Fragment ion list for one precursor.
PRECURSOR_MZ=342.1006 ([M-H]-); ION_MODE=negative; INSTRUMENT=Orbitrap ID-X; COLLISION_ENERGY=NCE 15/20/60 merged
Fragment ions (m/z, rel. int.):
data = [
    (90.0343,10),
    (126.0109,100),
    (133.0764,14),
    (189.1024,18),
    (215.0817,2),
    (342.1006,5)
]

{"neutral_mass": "343.1088", "formula": "C18H18ClN3O2", "groups": "lactam; urea; benzene ring; aryl chloride", "smiles": "O=C(Nc1cccc(N2CCCCC2=O)c1)Nc1ccccc1Cl"}
